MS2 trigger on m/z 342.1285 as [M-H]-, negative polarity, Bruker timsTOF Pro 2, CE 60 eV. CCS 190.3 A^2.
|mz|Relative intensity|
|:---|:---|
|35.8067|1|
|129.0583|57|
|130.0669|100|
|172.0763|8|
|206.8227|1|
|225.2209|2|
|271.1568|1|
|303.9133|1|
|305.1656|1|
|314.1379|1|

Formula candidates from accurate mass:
C18H21N3O2S (+1.0 ppm), C10H25N5O4S2 (+2.9 ppm), C12H24Cl2FN5O (+4.6 ppm), C9H20F2N7O3P (+7.1 ppm); 59 CHNOPSFCl formulas within 10 ppm
Formula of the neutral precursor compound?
C18H21N3O2S
What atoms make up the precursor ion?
C18H20N3O2S-
Main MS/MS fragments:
172.0763 C11H10NO-; 130.0669 C9H8N-; 129.0583 C9H7N-
Proposed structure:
Cc1ccc2cc(C(=O)N3CSCC3C(=O)N3CCCC3)[nH]c2c1
Compound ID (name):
6-methyl-2-[4-(pyrrolidine-1-carbonyl)-1,3-thiazolidine-3-carbonyl]-1H-indole
